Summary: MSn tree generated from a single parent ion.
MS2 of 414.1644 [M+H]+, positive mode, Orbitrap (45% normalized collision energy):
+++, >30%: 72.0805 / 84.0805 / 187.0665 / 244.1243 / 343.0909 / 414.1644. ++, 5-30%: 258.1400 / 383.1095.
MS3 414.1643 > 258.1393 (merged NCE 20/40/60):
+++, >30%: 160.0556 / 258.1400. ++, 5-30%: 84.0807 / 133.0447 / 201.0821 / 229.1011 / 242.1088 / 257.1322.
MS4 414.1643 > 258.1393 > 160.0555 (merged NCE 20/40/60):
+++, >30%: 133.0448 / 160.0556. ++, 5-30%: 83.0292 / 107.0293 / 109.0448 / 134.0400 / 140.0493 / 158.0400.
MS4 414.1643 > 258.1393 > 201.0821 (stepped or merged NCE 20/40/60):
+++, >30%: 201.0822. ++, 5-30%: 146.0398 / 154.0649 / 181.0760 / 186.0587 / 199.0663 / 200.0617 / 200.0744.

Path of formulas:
C22H25FN3O2S+ -(C7H8O2S)-> C15H17FN3+ -(C3H7N)-> C12H10FN2+
Formula: C22H24FN3O2S
Smiles: CCN1CCN(c2c(S(=O)(=O)c3ccc(C)cc3)cnc3ccc(F)cc23)CC1
